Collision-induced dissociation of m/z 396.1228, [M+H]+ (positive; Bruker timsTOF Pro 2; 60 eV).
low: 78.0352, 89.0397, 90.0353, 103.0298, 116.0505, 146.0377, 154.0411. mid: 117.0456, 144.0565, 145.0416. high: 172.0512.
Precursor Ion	C20H19ClN5O2+
Fragments	172.0512 C9H6N3O+, 144.0565 C8H6N3+, 117.0456 C7H5N2+
Formula	C20H18ClN5O2
Groups	amide, lactam, benzene ring, pyridine, pyrazole, aryl chloride
Smiles	CN(C(=O)c1cccnc1-n1cccn1)C1CCN(c2ccccc2Cl)C1=O
